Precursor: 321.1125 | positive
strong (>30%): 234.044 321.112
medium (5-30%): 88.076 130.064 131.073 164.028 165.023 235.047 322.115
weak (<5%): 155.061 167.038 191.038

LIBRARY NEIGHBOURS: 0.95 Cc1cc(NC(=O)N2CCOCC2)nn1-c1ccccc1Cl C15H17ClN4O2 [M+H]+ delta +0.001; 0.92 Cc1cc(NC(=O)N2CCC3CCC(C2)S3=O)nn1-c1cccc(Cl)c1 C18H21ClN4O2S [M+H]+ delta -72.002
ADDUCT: [M+H]+
CANDIDATE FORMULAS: C15H17ClN4O2 (+3.8 ppm), C10H14F6N4O (-6.1 ppm), C13H21FN2O2S2 (+7.4 ppm), C20H17ClN2 (-8.8 ppm); 67 CHNOPSFCl formulas within 10 ppm
FORMULA: C15H17ClN4O2
NEUTRAL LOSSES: C4H9NO (morpholine) to 234.044
SMILES: Cc1cc(NC(=O)N2CCOCC2)nn1-c1cccc(Cl)c1
NAME: N-[1-(3-chlorophenyl)-5-methyl-1H-pyrazol-3-yl]morpholine-4-carboxamide
INSTRUMENT: Bruker timsTOF Pro 2
COLLISION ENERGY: 20/40/60 eV combined
CCS: 179.5
